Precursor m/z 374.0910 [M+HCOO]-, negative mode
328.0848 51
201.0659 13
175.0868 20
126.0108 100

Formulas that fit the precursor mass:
C17H16ClN3O2 (-0.9 ppm), C15H20FNO2S2 (+2.6 ppm), C11H16F4N3O2P (+3.6 ppm), C18H11N5O2 (+4.6 ppm); 26 CHNOPSFCl formulas within 5 ppm
What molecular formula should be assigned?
C17H16ClN3O2
Molecular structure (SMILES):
O=C(Nc1ccc(Cl)cc1)Nc1ccc(N2CCCC2=O)cc1
Structure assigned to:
1-(4-chlorophenyl)-3-[4-(2-oxopyrrolidin-1-yl)phenyl]urea
Instrument:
Orbitrap ID-X
CE:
NCE 20
